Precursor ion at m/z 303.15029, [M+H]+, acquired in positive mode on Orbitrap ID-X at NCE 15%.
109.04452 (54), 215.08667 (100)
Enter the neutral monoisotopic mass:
302.1431
Formulas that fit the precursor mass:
C17H19FN2O2 (-0.1 ppm), C10H19FN8S (-2.4 ppm), C12H20ClFN6 (+2.7 ppm); 16 CHNOPSFCl formulas within 5 ppm
Elemental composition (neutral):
C17H19FN2O2
Characteristic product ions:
109.04452 = fluorobenzyl
Proposed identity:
Safinamide
Which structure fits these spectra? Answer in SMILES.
CC(NCc1ccc(OCc2cccc(F)c2)cc1)C(N)=O
